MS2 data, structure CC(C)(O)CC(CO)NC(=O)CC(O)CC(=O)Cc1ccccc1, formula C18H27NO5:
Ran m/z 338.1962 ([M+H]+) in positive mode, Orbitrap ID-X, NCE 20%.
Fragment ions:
187.0754 100 C12H11O2+
302.1752 66 C18H24NO3+
204.1021 42 C12H14NO2+
320.1856 27 C18H26NO4+
60.0444 19 C2H6NO+
134.1176 15 C6H16NO2+
81.0698 15 C6H9+
228.1021 8 C14H14NO2+
284.1646 7 C18H22NO2+
116.1070 6 C6H14NO+
246.1125 5 C14H16NO3+
99.0804 3 C6H11O+
338.1962 3 C18H28NO5+
91.0547 2 C7H7+
264.1228 2 C14H18NO4+
